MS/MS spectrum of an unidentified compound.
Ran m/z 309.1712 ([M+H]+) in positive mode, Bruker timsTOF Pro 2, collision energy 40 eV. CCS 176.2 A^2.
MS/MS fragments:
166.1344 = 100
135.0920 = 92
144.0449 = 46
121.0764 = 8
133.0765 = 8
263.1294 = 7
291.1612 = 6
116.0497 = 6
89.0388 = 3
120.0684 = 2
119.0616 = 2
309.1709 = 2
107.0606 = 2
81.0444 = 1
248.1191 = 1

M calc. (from [M+H]+): 309.1712 - 1.0073 = 308.1639 Da
The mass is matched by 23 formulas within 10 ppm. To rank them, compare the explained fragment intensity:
C18H20N4O +0.7 ppm, 99%
C15H21FN4O2 -3.0 ppm, 95%
C8H18F2N10O +2.0 ppm, 94%
C18H20N4O was retained as the molecular formula: +0.7 ppm, RDBE 11, best fragment agreement.
Major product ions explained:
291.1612 C18H19N4+, loss of water (H2O)
263.1294 C16H15N4+, loss of C2H6O
166.1344 C9H16N3+, loss of C9H5NO
144.0449 C9H6NO+, loss of C9H15N3
135.0920 C8H11N2+, loss of C10H10N2O
133.0765 C8H9N2+, loss of C10H12N2O
121.0764 C7H9N2+, loss of C11H12N2O
116.0497 C8H6N+, loss of C10H15N3O
Pieces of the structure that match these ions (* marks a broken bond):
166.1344 *N(C)CC1CCn2ccnc2C1
144.0449 *C(=O)c1cc2ccccc2[nH]1
135.0920 *CC1CCn2ccnc2C1
133.0765 *CC1CCn2ccnc2C1
Everything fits CN(CC1CCn2ccnc2C1)C(=O)c1cc2ccccc2[nH]1, a C18H20N4O molecule.
